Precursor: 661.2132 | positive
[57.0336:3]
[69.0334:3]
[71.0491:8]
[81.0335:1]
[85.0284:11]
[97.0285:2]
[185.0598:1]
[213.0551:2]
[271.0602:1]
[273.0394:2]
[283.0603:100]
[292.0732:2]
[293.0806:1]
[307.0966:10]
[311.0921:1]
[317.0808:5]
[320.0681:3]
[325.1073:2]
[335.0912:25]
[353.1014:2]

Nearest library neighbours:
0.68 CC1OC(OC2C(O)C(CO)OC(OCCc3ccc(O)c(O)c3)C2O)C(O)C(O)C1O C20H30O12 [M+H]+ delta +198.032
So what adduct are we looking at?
[M+H]+
Formula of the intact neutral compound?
C32H36O15
Based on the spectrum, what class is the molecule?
Phenylpropanoids and polyketides > Isoflavonoids > Isoflavans
Structure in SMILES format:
CC1OC(OCC2OC(OCC3(C)C=Cc4c(cc5occ(-c6ccc(O)cc6)c(=O)c5c4O)O3)C(O)C(O)C2O)C(O)C(O)C1O
Which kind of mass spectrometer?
Orbitrap ID-X
Collision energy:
NCE 60
